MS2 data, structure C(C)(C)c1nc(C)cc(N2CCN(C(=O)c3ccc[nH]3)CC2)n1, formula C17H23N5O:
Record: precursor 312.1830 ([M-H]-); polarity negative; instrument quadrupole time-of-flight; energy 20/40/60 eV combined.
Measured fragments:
312.1831	999	C17H22N5O-
219.1617	583	C12H19N4-
151.0873	100	C8H11N2O-
150.1032	969	C8H12N3-
135.0583	119	C7H7N2O-
108.0552	21	C5H6N3-
66.0343	29	C4H4N-
CCS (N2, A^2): 189.1
